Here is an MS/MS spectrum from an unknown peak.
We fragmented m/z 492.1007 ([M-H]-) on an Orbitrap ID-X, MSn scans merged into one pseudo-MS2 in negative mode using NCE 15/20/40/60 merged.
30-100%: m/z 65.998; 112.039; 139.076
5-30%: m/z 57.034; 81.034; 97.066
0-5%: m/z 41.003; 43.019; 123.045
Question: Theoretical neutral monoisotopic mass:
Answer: 493.1100
Question: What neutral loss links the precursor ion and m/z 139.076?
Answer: C15H16BrNO4
Question: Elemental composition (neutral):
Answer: C23H28BrNO6
Question: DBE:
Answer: 10
Question: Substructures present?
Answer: ester; ketone; methoxy; benzene ring; aryl bromide
Question: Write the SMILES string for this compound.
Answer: CCOC(=O)C1=C(N)OC2=C(C(=O)CC(C)(C)C2)C1c1cc(Br)c(OC)c(OCC)c1
